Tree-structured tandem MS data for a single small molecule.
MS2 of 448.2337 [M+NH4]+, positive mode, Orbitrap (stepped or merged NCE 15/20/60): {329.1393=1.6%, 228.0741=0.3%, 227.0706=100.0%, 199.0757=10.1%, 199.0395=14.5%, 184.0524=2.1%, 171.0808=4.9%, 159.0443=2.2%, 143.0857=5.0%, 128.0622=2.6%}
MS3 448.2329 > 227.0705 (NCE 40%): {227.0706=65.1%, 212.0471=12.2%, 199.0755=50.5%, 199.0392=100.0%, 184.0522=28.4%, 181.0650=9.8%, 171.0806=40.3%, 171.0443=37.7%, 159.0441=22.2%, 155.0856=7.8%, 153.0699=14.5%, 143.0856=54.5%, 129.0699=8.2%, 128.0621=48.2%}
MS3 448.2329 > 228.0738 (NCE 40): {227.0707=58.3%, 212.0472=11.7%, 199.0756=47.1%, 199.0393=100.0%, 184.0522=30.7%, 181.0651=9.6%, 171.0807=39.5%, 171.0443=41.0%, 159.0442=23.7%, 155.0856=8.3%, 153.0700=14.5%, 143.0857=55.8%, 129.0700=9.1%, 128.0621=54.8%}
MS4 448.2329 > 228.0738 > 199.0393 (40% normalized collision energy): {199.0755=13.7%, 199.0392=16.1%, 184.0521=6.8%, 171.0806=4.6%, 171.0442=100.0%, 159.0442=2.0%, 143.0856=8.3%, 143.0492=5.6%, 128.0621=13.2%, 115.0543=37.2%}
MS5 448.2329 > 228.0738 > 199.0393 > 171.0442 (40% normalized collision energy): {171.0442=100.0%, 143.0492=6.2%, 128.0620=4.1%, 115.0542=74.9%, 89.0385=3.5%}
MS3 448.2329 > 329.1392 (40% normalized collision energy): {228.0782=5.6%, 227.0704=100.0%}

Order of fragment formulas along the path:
C24H34NO7+ -(C10H23NO4)-> C14H11O3+
C24H34NO7+ -(C5H13NO2)-> C19H21O5+
Determine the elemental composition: C24H30O7
Class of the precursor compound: Phenylpropanoids and polyketides > Coumarins and derivatives > Furanocoumarins
NPClassifier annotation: Shikimates and Phenylpropanoids / Coumarins / Furocoumarins
Record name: Athamantin
Translate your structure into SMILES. CC(C)CC(=O)OC1c2c(ccc3ccc(=O)oc23)OC1C(C)(C)OC(=O)CC(C)C
In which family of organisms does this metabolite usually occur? Apiaceae
